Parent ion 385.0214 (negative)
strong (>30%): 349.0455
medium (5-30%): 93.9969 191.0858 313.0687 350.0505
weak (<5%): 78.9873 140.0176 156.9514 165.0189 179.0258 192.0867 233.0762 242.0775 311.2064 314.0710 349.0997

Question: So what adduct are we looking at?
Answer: [M+Cl]-
Question: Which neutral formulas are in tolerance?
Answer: C13H19ClN2O3S2 (-1.6 ppm), C17H16FO3PS (-6.2 ppm), C11H16ClFN6S2 (-8.7 ppm); 138 CHNOPSFCl formulas within 10 ppm
Question: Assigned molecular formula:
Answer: C13H19ClN2O3S2
Question: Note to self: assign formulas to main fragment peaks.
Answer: 349.0455 C13H18ClN2O3S2-, 313.0687 C13H17N2O3S2-, 191.0858 C7H15N2O2S-
Question: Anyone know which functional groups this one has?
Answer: amide; sulfonamide; thiophene; aryl chloride
Question: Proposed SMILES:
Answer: CS(=O)(=O)NC1CCCC1CNC(=O)Cc1ccc(Cl)s1
Question: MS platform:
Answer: Bruker timsTOF Pro 2
Question: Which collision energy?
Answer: stepped 20/40/60 eV
Question: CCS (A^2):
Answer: 183.4
